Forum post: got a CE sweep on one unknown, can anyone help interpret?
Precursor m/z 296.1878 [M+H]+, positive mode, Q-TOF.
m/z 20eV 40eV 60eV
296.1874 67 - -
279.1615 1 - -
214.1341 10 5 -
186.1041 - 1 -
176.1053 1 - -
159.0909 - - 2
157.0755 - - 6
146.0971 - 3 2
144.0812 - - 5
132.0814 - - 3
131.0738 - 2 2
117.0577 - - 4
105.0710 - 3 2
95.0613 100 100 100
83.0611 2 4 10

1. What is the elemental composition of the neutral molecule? C17H21N5
2. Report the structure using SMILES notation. Cc1ccc(C)c(-n2ncc(NCc3nccn3C)c2C)c1
